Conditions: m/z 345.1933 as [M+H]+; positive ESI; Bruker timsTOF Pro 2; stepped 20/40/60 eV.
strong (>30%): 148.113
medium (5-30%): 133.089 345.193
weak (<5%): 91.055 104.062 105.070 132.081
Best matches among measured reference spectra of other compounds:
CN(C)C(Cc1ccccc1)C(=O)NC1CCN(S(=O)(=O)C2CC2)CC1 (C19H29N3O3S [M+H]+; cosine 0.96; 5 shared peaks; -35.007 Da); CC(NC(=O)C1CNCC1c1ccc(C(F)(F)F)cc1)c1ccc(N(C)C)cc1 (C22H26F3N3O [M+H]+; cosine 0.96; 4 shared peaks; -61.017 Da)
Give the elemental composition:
C18H24N4O3
Major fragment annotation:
148.113 C10H14N+, 133.089 C9H11N+, 132.081 C9H10N+, 105.070 C8H9+
Which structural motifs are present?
amide; tertiary amine; benzene ring; morpholine
Connectivity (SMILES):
Cc1nnc(C2CN(C(=O)C(Cc3ccccc3)N(C)C)CCO2)o1
